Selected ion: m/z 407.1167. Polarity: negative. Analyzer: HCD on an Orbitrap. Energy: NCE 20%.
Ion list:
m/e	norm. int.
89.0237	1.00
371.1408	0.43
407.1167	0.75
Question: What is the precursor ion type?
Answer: [M+Cl]-
Question: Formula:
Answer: C20H21FN2O4
Question: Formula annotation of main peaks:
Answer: 371.1408 C20H20FN2O4-
Question: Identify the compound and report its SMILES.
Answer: COc1cc(OC)cc(C(=O)NCC2CC(=O)N(c3ccc(F)cc3)C2)c1
